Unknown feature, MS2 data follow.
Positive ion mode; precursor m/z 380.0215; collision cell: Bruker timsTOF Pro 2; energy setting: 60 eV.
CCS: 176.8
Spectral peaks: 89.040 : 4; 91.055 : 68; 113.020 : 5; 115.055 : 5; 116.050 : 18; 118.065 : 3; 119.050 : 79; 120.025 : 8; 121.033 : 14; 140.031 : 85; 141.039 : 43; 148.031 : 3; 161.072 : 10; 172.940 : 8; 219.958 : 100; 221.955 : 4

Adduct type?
[M+H]+
neutral_monoisotopic_mass:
379.0132
For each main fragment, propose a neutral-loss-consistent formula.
219.958 C7H5BrF2N+; 172.940 C6H3BrF+; 161.072 C9H9N2O+; 141.039 C7H5F2N+; 140.031 C7H4F2N+; 121.033 C7H4FN+; 113.020 C6H3F2+
Composition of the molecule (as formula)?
C16H12BrF2N3O
Rings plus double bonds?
11
Which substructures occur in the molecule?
aniline nitrogen; benzene ring; aryl fluoride; aryl bromide
SMILES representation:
Cc1ccccc1-c1nnc(CNc2c(F)cc(F)cc2Br)o1
What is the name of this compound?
2-bromo-4,6-difluoro-N-{[5-(2-methylphenyl)-1,3,4-oxadiazol-2-yl]methyl}aniline
